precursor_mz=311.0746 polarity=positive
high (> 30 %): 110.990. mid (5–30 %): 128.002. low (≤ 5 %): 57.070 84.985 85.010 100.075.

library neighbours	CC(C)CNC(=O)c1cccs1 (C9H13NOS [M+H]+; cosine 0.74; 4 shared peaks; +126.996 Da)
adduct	[M+H]+
formula	C11H14N6OS2
fragments	128.002 C2H2N5S+; 110.990 C5H3OS+
smiles	C(=O)(NC(=S)Nc1nnn(CCCC)n1)c1cccs1
instrument	Orbitrap ID-X
collision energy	NCE 60%
